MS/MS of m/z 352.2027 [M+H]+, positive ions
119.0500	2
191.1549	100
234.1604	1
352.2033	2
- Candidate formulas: C14H25N9S (+0.2 ppm), C21H25N3O2 (+2.1 ppm), C20H30ClNO2 (-3.1 ppm), C16H31FNO4P (-5.8 ppm); 32 CHNOPSFCl formulas within 10 ppm
- Suggest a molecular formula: C21H25N3O2
- Which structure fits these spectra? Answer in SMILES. O=C(NC1COc2ccccc21)N1CCCN(Cc2ccccc2)CC1
- Instrument: Bruker timsTOF Pro 2
- Energy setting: 20 eV
- CCS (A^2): 182.8
